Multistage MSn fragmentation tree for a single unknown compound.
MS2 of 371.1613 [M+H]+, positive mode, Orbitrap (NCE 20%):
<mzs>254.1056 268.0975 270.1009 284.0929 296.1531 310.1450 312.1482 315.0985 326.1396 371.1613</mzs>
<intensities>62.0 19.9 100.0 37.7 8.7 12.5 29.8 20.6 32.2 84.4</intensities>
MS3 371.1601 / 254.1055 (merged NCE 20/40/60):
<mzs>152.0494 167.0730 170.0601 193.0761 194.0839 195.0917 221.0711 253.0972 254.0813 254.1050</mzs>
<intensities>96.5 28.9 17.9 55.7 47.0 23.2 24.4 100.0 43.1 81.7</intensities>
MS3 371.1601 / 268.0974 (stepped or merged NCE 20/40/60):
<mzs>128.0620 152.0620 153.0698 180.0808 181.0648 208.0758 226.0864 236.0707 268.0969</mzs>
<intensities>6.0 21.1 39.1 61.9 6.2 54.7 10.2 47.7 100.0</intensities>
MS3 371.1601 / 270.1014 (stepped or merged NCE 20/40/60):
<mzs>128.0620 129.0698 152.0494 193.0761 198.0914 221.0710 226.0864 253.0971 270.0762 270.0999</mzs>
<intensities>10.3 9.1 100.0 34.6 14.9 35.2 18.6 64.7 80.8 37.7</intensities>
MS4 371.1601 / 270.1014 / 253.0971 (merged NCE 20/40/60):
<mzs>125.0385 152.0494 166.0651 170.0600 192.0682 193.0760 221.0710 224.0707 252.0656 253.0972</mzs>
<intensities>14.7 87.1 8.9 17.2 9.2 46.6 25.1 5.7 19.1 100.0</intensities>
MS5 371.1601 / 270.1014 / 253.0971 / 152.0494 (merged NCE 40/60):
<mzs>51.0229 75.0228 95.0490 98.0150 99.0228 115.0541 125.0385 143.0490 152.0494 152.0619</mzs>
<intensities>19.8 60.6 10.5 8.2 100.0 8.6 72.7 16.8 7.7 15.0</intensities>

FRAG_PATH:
C20H23N2O5+, minus C5H9O3 gives C15H14N2O2+
C20H23N2O5+, minus C4H9NO2 gives C16H14NO3+
C20H23N2O5+, minus C5H9O2 gives C15H14N2O3+, minus HO gives C15H13N2O2+
Question: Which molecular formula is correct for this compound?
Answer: C20H22N2O5
Question: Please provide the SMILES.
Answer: COC(=O)c1c(C)nc(C)c(C(=O)OCC(C)C)c1-c1ccccc1N=O
Question: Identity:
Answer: Dehydronitrosonisoldipine
